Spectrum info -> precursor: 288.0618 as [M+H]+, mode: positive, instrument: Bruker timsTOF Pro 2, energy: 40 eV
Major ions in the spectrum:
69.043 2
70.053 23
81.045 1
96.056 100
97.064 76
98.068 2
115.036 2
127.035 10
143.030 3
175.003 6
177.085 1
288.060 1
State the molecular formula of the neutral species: C11H11F2N3O2S
Candidate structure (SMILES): Cc1cc(S(=O)(=O)Nc2c[nH]nc2C)c(F)cc1F
